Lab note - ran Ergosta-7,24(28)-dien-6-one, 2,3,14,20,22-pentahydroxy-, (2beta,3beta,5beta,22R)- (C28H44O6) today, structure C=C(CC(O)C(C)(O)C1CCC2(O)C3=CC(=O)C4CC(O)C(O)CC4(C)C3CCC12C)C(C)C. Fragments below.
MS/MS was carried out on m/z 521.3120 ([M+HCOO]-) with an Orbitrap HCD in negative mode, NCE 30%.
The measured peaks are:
44.9978; 1.000 | 391.2117; 0.078 [C22H31O6-] | 475.3049; 0.071 [C28H43O6-] | 457.2921; 0.055 [C28H41O5-] | 319.1902; 0.037 [C19H27O4-]
